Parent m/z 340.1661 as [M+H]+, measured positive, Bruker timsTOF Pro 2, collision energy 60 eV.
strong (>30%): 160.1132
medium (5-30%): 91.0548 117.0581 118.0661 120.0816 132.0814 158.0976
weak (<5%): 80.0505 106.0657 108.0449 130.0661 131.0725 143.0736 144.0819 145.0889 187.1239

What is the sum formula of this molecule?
C19H21N3O3
Structure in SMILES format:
c1(C(=O)NC2CCCN(c3ccc(C)cc3)C2=O)conc1C1CC1
